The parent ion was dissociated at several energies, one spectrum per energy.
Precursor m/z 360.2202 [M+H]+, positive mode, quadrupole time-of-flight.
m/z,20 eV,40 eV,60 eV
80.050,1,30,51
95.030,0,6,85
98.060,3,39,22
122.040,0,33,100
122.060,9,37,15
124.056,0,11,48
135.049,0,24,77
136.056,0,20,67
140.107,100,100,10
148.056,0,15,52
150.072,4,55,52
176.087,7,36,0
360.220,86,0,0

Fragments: 176.087 C11H11FN+; 150.072 C9H9FN+; 148.056 C9H7FN+; 136.056 C8H7FN+; 135.049 C8H6FN+; 124.056 C7H7FN+; 122.040 C7H5FN+; 98.060 C5H8NO+
Formula: C19H26FN5O
Name: 4-(3-fluorophenyl)-2-methyl-1-[1-(3-methylbutyl)-1H-1,2,3-triazole-4-carbonyl]piperazine
Smiles: Fc1cccc(N2CCN(C(=O)c3cn(CCC(C)C)nn3)C(C)C2)c1
